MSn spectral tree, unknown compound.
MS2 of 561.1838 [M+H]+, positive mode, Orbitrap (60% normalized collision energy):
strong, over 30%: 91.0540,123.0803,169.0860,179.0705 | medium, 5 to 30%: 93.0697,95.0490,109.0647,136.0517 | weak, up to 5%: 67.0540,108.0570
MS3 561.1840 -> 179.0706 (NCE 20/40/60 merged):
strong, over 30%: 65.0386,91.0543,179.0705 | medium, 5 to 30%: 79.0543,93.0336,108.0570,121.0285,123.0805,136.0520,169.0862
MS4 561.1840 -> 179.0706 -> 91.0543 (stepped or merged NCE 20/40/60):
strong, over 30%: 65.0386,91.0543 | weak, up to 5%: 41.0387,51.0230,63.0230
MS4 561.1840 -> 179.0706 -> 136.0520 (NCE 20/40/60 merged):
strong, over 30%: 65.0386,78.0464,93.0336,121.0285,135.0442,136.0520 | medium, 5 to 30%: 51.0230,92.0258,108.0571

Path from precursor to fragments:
C26H33N4O6S2+ -(C16H22N4O3S2)-> C10H11O3+ -(C3H4O3)-> C7H7+
C26H33N4O6S2+ -(C16H22N4O3S2)-> C10H11O3+ -(C2H3O)-> C8H8O2+
- Which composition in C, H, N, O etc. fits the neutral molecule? C26H32N4O6S2
- Proposed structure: CCNS(=O)(=O)NC(=O)c1csc(CN(CCCc2ccccc2)C(=O)c2cc(OC)c(C)c(OC)c2)n1
